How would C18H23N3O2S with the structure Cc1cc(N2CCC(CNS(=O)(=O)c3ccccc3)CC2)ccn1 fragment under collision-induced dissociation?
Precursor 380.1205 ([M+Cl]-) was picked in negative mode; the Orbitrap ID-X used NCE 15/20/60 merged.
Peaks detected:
344.1432 999 (C18H22N3O2S-); 156.0116 550; 141.0011 106 (C6H5O2S-); 107.0607 129; 92.0498 122
